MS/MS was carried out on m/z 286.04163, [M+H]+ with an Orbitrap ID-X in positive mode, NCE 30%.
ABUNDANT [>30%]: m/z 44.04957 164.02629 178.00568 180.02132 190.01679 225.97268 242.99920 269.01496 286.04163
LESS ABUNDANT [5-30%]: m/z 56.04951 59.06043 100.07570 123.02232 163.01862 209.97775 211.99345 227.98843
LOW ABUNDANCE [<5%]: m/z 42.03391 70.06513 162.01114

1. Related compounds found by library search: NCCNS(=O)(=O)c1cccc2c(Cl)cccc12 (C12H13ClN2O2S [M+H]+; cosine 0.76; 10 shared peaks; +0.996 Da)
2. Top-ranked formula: C11H12ClN3O2S
3. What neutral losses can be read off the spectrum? H3N (ammonia) to 269.01496
4. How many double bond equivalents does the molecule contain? 7
5. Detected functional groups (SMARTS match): primary amine, sulfonamide, benzene ring, pyridine, aryl chloride
6. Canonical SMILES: S(=O)(=O)(NCCN)c1ccc(Cl)c2ccncc12
